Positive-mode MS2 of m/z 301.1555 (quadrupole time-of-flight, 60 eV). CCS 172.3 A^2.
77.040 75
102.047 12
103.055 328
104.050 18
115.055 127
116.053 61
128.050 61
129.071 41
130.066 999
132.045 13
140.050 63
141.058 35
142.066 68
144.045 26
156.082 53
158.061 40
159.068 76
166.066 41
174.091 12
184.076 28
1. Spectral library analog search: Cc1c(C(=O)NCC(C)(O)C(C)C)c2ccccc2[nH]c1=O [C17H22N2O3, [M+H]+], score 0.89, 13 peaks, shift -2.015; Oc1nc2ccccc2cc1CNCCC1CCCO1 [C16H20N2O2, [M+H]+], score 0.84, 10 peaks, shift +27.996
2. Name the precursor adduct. [M+H]+
3. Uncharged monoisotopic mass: 300.1474
4. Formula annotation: C17H20N2O3
5. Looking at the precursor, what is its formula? C17H21N2O3+
6. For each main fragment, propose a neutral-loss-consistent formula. 159.068 C10H9NO+; 142.066 C10H8N+; 140.050 C10H6N+; 130.066 C9H8N+; 77.040 C6H5+
7. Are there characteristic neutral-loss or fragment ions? 77.040 = phenyl
8. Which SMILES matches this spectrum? COCC1CC(NC(=O)c2c(C)c(=O)[nH]c3ccccc23)C1
